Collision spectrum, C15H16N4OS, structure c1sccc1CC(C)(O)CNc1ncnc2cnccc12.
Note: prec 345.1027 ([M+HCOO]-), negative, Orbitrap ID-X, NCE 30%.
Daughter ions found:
| mz | intensity | label |
| ----- | ----- | ----- |
| 132.0560 | 6 | C7H6N3- |
| 145.0511 | 2 | C7H5N4- |
| 159.0667 | 20 | C8H7N4- |
| 193.0276 | 9 |  |
| 201.0773 | 72 | C10H9N4O- |
| 261.0539 | 19 |  |
| 281.0857 | 2 | C15H13N4S- |
| 299.0962 | 100 | C15H15N4OS- |
